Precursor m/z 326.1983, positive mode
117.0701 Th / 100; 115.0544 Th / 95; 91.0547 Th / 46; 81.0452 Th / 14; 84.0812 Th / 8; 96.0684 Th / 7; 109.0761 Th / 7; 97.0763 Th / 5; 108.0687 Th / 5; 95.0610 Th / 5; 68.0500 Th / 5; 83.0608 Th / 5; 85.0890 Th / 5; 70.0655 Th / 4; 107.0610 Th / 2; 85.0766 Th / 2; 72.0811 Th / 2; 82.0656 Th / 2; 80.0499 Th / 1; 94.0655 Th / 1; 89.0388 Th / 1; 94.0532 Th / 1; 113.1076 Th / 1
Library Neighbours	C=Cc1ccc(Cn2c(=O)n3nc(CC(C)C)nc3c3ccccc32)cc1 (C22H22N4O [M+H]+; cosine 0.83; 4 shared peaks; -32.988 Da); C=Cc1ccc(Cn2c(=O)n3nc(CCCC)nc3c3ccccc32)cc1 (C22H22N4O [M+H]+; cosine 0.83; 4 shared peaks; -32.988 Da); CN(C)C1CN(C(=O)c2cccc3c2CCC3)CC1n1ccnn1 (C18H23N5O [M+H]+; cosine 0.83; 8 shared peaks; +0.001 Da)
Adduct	[M+H]+
Candidate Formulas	C18H23N5O (+2.3 ppm), C14H31NO5S (-3.9 ppm), C15H33ClNO2P (-8.4 ppm), C12H28ClN5O3 (+9.1 ppm); 21 CHNOPSFCl formulas within 10 ppm
Formula	C18H23N5O
Diagnostic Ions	91.0547 = benzyl/tropylium
Smiles	C1C(n2ccnn2)C(N(C)C)CN1C(=O)C1Cc2ccccc2C1
Instrument	Bruker timsTOF Pro 2
Collision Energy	60 eV
Ccs	180.9
